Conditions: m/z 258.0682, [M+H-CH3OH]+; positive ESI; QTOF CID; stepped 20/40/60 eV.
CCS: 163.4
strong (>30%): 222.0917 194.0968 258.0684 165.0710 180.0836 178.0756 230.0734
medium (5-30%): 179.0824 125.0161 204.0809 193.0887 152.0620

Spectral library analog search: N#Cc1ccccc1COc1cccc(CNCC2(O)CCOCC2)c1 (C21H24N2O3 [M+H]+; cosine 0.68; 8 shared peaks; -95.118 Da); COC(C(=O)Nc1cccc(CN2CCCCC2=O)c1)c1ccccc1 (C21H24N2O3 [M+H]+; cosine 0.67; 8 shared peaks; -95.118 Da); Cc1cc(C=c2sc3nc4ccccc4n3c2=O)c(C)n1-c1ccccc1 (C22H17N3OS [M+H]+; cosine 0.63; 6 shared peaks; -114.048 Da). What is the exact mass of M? 289.0870. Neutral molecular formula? C16H16ClNO2. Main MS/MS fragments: 230.0734 C14H13ClN+, 222.0917 C15H12NO+, 194.0968 C14H12N+. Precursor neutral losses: CO (carbon monoxide) to 230.0734; ClH (hydrogen chloride) to 222.0917. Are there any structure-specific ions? 125.0161 = chlorobenzyl. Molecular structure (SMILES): COCc1cccc(NC(=O)Cc2ccccc2Cl)c1.
